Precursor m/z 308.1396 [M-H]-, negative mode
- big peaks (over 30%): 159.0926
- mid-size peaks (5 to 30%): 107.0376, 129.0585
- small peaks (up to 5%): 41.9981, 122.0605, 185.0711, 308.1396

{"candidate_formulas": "C15H23ClF3N (-0.8 ppm), C8H17F2N9O2 (-1.5 ppm), C13H19F4N3O (+1.5 ppm), C18H19N3O2 (-2.8 ppm), C10H21ClFN7O (-3.7 ppm); 14 CHNOPSFCl formulas within 5 ppm", "formula": "C18H19N3O2", "class": "Benzenoids / Benzene and substituted derivatives", "smiles": "COc1ccccc1NC(=O)NCCc1c[nH]c2ccccc12", "instrument": "Orbitrap ID-X, MSn scans merged into one pseudo-MS2", "collision_energy": "stepped or merged NCE 20/30/40/60"}
